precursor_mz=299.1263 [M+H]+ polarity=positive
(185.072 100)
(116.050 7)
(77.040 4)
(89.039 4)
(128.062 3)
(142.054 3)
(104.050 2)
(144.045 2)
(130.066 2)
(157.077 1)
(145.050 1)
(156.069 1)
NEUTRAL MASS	298.1178
FORMULA	C14H14N6O2
DIAGNOSTIC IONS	77.040 = phenyl
SMILES	COc1nc(NC(=O)c2cn(-c3ccccc3)nc2C)n[nH]1
NAME	N-(5-methoxy-1H-1,2,4-triazol-3-yl)-3-methyl-1-phenyl-1H-pyrazole-4-carboxamide
INSTRUMENT	Bruker timsTOF Pro 2
COLLISION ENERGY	stepped 20/40/60 eV
